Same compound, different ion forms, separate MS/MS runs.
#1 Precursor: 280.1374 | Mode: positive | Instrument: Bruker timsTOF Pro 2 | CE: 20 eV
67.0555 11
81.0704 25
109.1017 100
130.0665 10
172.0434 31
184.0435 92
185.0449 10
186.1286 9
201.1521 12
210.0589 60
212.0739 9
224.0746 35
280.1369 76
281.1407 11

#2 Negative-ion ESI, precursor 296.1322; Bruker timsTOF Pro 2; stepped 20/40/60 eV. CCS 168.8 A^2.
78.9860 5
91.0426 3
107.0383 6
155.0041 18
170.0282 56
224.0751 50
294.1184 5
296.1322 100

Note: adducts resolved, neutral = 297.1407 from 280.1374 as [M+H-H2O]+; 297.1395 from 296.1322 as [M-H]-.
Q: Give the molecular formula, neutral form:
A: C15H23NO3S
Q: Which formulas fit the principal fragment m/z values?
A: from the [M-H]- precursor, 224.0751 C11H14NO2S-; 170.0282 C7H8NO2S-; 155.0041 C6H5NO2S-; 78.9860 CH3O2S-
Q: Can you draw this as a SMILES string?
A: C(Nc1ccccc1S(C)(=O)=O)C1(C(O)C(C)C)CC1
